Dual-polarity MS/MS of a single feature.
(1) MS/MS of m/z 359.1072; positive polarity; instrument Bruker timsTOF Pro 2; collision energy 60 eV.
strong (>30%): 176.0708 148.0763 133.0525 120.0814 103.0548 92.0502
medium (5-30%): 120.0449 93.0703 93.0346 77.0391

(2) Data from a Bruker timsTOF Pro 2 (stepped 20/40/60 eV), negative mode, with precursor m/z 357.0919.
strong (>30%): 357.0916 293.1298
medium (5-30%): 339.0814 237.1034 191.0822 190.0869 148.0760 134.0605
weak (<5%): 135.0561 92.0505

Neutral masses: 358.0999 from 359.1072 as [M+H]+; 358.0992 from 357.0919 as [M-H]-.
FORMULA: C18H18N2O4S
FRAGMENTS: from the [M-H]- precursor, 293.1298 C18H17N2O2-; 191.0822 C10H11N2O2-; 190.0869 C11H12NO2-; 148.0760 C9H10NO-; 134.0605 C8H8NO-
SMILES: CCC(=O)Nc1cccc(C(=O)NC2CS(=O)(=O)c3ccccc32)c1
